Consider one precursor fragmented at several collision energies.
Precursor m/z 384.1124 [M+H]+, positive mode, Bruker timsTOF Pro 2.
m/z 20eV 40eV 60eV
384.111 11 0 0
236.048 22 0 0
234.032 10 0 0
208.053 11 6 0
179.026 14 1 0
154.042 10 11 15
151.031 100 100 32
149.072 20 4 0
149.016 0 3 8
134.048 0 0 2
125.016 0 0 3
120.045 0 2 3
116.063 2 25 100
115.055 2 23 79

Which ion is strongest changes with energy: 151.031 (C9H8Cl+) at the low end, 116.063 (C9H8+) at the high end.
- Identify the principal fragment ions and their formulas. 208.053 C11H11ClNO+, 179.026 C10H8ClO+, 154.042 C8H9ClN+, 151.031 C9H8Cl+, 149.072 C8H9N2O+, 116.063 C9H8+, 115.055 C9H7+
- Based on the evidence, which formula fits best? C20H18ClN3O3
- Best-matching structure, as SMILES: COc1ccccc1-c1noc(C2CC(=O)N(C)C2c2cccc(Cl)c2)n1
